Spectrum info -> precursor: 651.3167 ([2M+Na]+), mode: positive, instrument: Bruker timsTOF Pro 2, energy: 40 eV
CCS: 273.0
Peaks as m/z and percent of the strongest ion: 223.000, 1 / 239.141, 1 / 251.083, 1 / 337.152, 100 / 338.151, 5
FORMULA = C18H22N2O3
NAME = 1-[2-(2,4-dimethylphenyl)morpholin-4-yl]-2-(5-methyl-1,2-oxazol-3-yl)ethan-1-one
SMILES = Cc1cc(C)ccc1C1CN(C(=O)Cc2cc(C)on2)CCO1
